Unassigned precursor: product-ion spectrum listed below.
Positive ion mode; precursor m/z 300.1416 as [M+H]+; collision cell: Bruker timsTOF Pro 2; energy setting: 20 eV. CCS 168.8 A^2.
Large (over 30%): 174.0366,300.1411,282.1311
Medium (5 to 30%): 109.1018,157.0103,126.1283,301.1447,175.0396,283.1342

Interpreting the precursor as [M+H]+ gives M = 300.1416 - 1.0073, i.e. 299.1343 Da.
Mass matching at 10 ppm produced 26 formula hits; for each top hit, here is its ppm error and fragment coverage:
C10H25N3O3S2 +2.0 ppm, 80%
C15H19F2NO3 +3.4 ppm, 90%
C9H21N3O8 +4.9 ppm, 80%
C10H20ClF2N5O +6.3 ppm, 90%
Equal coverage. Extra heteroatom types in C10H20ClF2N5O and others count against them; C15H19F2NO3 stands (+3.4 ppm, RDBE 6).
Top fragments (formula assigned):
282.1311 C15H18F2NO2+, loss of water (H2O)
174.0366 C7H6F2NO2+, loss of C8H14O
157.0103 C7H3F2O2+, loss of C8H17NO
126.1283 C8H16N+, loss of C7H4F2O3
109.1018 C8H13+, loss of C7H7F2NO3
What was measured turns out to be c1c(C(=O)NC2CCCCCC2CO)cc(F)c(O)c1F, i.e. C15H19F2NO3.
